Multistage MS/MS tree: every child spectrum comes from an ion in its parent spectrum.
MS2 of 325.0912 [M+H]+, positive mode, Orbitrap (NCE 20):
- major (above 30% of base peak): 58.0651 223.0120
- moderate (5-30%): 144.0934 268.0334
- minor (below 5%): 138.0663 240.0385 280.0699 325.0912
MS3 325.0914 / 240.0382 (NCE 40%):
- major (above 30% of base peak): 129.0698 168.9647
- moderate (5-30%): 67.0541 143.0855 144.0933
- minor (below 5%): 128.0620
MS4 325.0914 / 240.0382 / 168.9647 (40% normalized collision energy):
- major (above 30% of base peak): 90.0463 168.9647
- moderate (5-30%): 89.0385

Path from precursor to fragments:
C15H22BrN2O+, minus C4H7NO gives C11H15BrN+, minus C4H9N gives C7H6Br+
{"formula": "C15H21BrN2O", "smiles": "CC(C)(N)C(=O)NCC1(Cc2cccc(Br)c2)CC1"}
